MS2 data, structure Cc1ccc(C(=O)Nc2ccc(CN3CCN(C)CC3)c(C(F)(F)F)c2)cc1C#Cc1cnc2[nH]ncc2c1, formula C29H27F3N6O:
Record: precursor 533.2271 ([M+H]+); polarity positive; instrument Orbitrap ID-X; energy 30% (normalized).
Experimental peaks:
mzs = [99.091, 101.107, 260.082]
intensities = [5, 60, 100]
